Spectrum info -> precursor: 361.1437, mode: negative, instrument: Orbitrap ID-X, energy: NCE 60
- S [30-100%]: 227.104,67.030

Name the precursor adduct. [M+Cl]-. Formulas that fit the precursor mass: C18H22N4O2 (+0.1 ppm), C9H24FN8O2P (-0.3 ppm), C13H23ClN8 (+2.7 ppm), C17H26O6 (+4.2 ppm); 18 CHNOPSFCl formulas within 5 ppm. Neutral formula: C18H22N4O2. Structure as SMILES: C1C(Cn2cccn2)CC(NC(=O)c2ccnc3c2CCC3)C1O.
